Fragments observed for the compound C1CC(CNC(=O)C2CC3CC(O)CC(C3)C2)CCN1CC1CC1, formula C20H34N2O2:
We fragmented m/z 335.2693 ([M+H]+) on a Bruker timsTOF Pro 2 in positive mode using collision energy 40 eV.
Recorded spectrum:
121.1016 <100> C9H13+
152.1438 <56> C10H18N+
335.2692 <44> C20H35N2O2+
98.0969 <19> C6H12N+
93.0702 <16> C7H9+
169.1703 <14> C10H21N2+
79.0542 <11> C6H7+
281.2228 <8> C16H29N2O2+
115.1236 <5> C6H15N2+
Collision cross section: 187.6
